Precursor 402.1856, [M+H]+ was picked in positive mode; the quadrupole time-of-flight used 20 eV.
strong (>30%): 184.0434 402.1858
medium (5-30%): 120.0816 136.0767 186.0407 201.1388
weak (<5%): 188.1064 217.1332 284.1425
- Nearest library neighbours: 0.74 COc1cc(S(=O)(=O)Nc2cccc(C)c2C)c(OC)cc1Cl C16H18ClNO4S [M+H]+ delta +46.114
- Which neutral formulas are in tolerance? C16H22F3N7O2 (-1.0 ppm), C21H27N3O3S (+2.5 ppm), C20H26F3NO4 (-7.7 ppm); 97 CHNOPSFCl formulas within 10 ppm
- Formula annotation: C21H27N3O3S
- Interpreted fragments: 184.0434 C8H10NO2S+; 136.0767 C8H10NO+; 120.0816 C8H10N+
- rdbe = 10
- Candidate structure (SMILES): CN(C)c1ccc(S(=O)(=O)NCC2CCN(C(=O)Cc3ccccc3)C2)cc1
